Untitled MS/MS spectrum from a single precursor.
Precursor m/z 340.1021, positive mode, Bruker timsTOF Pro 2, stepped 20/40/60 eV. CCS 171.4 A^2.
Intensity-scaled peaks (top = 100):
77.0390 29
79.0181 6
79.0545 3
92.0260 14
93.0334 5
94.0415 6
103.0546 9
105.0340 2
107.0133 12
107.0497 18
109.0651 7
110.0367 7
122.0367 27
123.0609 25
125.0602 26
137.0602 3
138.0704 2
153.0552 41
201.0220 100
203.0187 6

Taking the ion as [M+H]+, the neutral mass is 340.1021 - 1.0073 = 339.0948 Da.
Accurate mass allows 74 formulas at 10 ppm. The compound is C16H18FNO4S (+2.3 ppm, 8 rings plus double bonds).
With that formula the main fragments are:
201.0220 C8H9O4S+, loss of C8H10FN
125.0602 C7H9O2+, loss of C9H10FNO2S
123.0609 C8H8F+, loss of C8H11NO4S
122.0367 C7H6O2+, loss of C9H13FNO2S
109.0651 C7H9O+, loss of C9H10FNO3S
107.0497 C7H7O+, loss of C9H12FNO3S
103.0546 C8H7+, loss of C8H12FNO4S
92.0260 C6H4O+, loss of C10H15FNO3S
77.0390 C6H5+, loss of C10H14FNO4S; phenyl
Thus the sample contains N-[2-(4-fluorophenyl)ethyl]-2,4-dimethoxybenzene-1-sulfonamide (C16H18FNO4S), drawn as S(=O)(=O)(NCCc1ccc(F)cc1)c1ccc(OC)cc1OC.
